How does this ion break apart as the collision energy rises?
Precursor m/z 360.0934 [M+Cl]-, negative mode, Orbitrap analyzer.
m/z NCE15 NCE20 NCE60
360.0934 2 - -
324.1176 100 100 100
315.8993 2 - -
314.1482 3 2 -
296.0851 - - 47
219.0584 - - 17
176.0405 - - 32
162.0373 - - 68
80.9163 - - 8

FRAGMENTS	324.1176 C18H18N3OS-
FORMULA	C18H19N3OS
SMILES	Cn1c(NCc2ccccc2)nc2sc3c(c2c1=O)CCCC3
